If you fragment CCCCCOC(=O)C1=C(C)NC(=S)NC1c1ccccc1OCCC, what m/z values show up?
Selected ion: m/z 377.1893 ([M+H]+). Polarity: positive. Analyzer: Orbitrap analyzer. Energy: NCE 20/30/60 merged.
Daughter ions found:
[59.0490:79; 91.0539:145; 107.0488:74; 143.0486:109; 147.0804:141; 171.0225:156; 171.0435:999; 174.0912:91; 188.0705:613; 189.0546:85; 190.0863:154; 206.0634:130; 231.1016:190; 241.1004:596; 318.2063:232; 377.1892:145]
